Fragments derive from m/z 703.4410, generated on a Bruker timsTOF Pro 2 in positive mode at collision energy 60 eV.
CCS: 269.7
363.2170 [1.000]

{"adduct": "[2M+Na]+", "formula": "C20H28N4O"}
